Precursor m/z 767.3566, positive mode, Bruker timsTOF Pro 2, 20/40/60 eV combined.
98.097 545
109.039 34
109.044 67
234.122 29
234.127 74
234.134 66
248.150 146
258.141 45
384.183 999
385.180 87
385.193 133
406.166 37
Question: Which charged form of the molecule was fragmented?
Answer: [2M+H]+
Question: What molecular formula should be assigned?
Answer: C20H22FN5O2
Question: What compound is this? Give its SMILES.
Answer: Cn1cc(-c2nc(C3CCCCCN3C(=O)Cc3ccccc3F)no2)cn1
